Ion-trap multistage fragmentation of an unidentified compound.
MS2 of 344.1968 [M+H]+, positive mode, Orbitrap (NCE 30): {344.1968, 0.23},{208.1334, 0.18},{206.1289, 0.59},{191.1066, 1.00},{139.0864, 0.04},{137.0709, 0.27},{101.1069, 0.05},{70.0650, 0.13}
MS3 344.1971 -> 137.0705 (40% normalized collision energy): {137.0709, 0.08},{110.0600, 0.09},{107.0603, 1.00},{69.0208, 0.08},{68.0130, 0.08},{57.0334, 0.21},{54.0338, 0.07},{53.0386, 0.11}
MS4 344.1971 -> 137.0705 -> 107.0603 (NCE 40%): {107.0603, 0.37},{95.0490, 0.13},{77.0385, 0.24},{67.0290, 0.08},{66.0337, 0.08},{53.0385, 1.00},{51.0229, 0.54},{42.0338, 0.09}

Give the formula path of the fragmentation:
C19H26N3O3+ -(C12H17NO2)-> C7H9N2O+ -(CH2O)-> C6H7N2+
{"formula": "C19H25N3O3", "smiles": "COc1ccc(C2CCCN2Cc2n[nH]c3c2COCC3)c(OC)c1"}
